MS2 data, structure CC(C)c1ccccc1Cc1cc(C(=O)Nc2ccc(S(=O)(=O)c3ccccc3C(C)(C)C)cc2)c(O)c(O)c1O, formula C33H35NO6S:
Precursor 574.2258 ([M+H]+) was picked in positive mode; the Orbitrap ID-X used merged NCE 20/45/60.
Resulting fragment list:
574.228 ... 6.5, 285.113 ... 3.6, 243.066 ... 9.1, 183.029 ... 100.0, 165.019 ... 3.6, 139.039 ... 5.1, 137.023 ... 5.3, 133.101 ... 7.0, 109.028 ... 10.0, 105.070 ... 47.8, 93.057 ... 9.4, 91.054 ... 13.9, 81.033 ... 10.6.
